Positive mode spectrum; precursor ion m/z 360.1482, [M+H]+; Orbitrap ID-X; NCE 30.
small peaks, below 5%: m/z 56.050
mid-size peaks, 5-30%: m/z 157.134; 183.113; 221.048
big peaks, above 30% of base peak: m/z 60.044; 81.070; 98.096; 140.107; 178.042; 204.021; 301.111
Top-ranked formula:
C19H22ClN3O2
Enter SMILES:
CC(=O)NC1CCC(NC(=O)c2cc(-c3ccc(Cl)cc3)c[nH]2)CC1
